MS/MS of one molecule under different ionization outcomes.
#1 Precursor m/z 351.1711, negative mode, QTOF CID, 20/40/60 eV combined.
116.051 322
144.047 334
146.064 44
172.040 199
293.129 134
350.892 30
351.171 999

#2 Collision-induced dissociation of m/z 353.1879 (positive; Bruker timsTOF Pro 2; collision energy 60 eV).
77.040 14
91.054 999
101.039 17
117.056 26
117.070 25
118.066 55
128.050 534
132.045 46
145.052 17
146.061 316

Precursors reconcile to 352.1784 from 351.1711 as [M-H]-; 352.1806 from 353.1879 as [M+H]+.
{"formula": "C21H24N2O3", "fragments": "from the [M-H]- precursor, 293.129 C18H17N2O2-; 172.040 C10H6NO2-; 144.047 C9H6NO-; 116.051 C8H6N-", "smiles": "CC(C)(O)CN(Cc1ccccc1)C(=O)CC1C(=O)Nc2ccccc21"}
